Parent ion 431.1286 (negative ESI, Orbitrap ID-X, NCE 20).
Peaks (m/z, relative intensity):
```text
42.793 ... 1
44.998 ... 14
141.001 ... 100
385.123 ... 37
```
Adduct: [M+HCOO]-
Candidate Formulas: C20H22N2O4S (+1.0 ppm), C19H20FN4O2P (-1.0 ppm), C19H27ClO4S (-3.8 ppm); 69 CHNOPSFCl formulas within 5 ppm
Formula: C20H22N2O4S
Precursor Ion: C21H23N2O6S-
Smiles: CN(C)C(=O)c1cccc(C(=O)NC2CC(S(=O)(=O)c3ccccc3)C2)c1
Name: N1,N1-dimethyl-N3-[(1r,3r)-3-(benzenesulfonyl)cyclobutyl]benzene-1,3-dicarboxamide
